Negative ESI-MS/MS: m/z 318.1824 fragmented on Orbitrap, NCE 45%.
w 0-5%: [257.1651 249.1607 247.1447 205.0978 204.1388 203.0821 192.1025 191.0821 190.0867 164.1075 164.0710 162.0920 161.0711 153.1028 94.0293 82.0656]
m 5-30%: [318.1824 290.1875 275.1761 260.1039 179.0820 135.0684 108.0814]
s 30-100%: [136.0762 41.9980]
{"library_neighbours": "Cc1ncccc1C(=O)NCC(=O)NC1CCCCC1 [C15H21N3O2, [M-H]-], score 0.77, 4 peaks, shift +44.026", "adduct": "[M-H]-", "formula": "C17H25N3O3", "fragments": "275.1761 C16H23N2O2-; 136.0762 C8H10NO-; 135.0684 C8H9NO-; 108.0814 C7H10N-; 41.9980 CNO-", "diagnostic_ions": "41.9980 = cyanate", "smiles": "CC(C)CC1C(=O)NCCN1C(=O)c1cc(C(C)C)[nH]c(=O)c1", "name": "4-[2-hydroxy-6-(propan-2-yl)pyridine-4-carbonyl]-3-(2-methylpropyl)piperazin-2-one"}
